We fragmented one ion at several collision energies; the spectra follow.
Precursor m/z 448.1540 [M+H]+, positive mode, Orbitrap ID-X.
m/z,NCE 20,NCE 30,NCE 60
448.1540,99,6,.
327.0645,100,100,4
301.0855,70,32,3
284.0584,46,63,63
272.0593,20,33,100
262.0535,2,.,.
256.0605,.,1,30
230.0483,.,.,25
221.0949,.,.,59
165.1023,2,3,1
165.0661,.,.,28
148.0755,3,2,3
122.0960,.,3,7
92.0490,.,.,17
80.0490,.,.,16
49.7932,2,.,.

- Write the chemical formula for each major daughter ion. 327.0645 C16H12ClN4O2+, 301.0855 C15H14ClN4O+, 284.0584 C15H11ClN3O+, 230.0483 C12H9ClN3+, 92.0490 C6H6N+
- Formula: C24H22ClN5O2
- Deduced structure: CCc1ccc(NC(=O)N2CCc3nc4cc(-c5ccccc5Cl)[nH]n4c(=O)c3C2)cc1
